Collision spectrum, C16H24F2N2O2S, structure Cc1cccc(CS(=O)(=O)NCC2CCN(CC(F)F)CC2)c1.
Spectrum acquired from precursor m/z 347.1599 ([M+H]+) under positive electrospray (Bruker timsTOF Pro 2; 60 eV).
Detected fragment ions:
105.070 999
77.039 234
79.055 211
103.055 176
162.109 48
110.097 25
CCS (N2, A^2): 174.9
